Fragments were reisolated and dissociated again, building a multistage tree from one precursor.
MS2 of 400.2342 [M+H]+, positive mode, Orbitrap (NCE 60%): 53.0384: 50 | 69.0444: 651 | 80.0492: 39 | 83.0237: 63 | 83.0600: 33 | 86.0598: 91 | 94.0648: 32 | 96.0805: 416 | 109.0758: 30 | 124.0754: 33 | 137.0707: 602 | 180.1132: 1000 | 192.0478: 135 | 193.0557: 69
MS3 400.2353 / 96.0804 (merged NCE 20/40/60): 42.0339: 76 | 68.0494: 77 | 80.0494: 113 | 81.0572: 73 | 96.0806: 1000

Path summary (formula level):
C21H30N5O3+, minus C15H20N4O3 gives C6H10N+
{"formula": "C21H29N5O3", "smiles": "Cc1noc(C2CCN(CC(=O)Nc3ccccc3C(=O)NCC(C)C)CC2)n1"}
